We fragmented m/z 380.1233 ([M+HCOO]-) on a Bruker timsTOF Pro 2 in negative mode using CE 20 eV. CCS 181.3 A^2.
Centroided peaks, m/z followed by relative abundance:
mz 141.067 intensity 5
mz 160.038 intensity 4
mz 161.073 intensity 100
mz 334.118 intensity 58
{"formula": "C14H17F4N3O2", "smiles": "O=C(NCCc1cccc(C(F)(F)F)n1)N1CC(F)CC1CO", "name": "4-fluoro-2-(hydroxymethyl)-N-{2-[6-(trifluoromethyl)pyridin-2-yl]ethyl}pyrrolidine-1-carboxamide"}
